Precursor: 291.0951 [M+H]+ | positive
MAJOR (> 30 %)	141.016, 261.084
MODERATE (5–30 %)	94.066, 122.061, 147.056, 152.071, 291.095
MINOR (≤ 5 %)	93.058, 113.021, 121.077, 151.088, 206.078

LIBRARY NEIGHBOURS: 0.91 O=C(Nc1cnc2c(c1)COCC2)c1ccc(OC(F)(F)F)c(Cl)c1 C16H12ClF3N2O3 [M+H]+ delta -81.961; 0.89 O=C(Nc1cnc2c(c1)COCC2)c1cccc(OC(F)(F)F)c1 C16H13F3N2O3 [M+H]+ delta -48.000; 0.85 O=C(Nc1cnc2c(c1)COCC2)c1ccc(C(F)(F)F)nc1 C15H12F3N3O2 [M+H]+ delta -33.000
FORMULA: C15H12F2N2O2
SMILES: O=C(Nc1cnc2c(c1)COCC2)c1ccc(F)c(F)c1
NAME: 3,4-difluoro-N-{5H,7H,8H-pyrano[4,3-b]pyridin-3-yl}benzamide
INSTRUMENT: Bruker timsTOF Pro 2
COLLISION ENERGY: 40 eV
CCS: 167.8
